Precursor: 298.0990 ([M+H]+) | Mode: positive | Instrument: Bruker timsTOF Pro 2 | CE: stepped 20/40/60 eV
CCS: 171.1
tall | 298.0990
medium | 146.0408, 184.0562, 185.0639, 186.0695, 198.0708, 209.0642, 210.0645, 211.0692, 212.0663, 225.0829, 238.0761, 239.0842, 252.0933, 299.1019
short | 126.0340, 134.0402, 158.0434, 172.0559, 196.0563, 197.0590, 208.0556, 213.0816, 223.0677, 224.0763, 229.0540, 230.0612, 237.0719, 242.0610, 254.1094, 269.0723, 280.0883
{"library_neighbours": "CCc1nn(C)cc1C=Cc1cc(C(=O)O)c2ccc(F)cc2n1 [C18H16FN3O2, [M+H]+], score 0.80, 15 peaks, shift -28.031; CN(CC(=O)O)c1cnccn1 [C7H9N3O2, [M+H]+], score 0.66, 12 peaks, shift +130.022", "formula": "C16H12FN3O2", "precursor_ion": "C16H13FN3O2+", "fragments": "252.0933 C15H11FN3+, 184.0562 C12H7FN+, 146.0408 C9H5FN+", "neutral_losses": "CH2O2 (formic acid (or H2O + CO)) to 252.0933", "rdbe": "12", "groups": "carboxylic acid; benzene ring; pyridine; pyrazole; aryl fluoride", "smiles": "Cn1nccc1C=Cc1cc(C(=O)O)c2ccc(F)cc2n1"}
